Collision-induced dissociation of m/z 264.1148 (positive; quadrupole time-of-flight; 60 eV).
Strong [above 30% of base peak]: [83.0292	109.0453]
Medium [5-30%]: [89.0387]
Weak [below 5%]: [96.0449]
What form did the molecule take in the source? [M+H]+
What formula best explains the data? C13H14FN3O2
Fragment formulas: 109.0453 C7H6F+; 89.0387 C7H5+
Present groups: urea, benzene ring, aryl fluoride
SMILES: Cc1cc(CNC(=O)NCc2ccc(F)cc2)on1
